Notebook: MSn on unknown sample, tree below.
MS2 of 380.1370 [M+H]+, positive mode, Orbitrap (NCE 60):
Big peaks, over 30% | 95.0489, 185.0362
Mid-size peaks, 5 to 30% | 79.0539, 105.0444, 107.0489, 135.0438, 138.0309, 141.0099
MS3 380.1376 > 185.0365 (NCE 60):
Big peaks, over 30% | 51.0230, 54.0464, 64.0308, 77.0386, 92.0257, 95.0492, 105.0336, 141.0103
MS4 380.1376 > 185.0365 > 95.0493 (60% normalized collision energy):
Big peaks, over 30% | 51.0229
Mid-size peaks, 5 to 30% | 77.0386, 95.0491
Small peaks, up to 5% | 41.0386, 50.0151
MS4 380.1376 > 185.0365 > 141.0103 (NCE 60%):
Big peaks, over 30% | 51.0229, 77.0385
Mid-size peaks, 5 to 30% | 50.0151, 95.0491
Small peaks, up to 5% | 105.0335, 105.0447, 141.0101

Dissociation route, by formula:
C18H23ClN3O4+ -(C9H13N3O2)-> C9H10ClO2+ -(C2H4O)-> C7H6ClO+
What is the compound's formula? C18H22ClN3O4. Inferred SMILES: c12c(C(=O)NCc3cc(Cl)c(OC)c(OC)c3)n[nH]c1C(C)OC(C)C2.
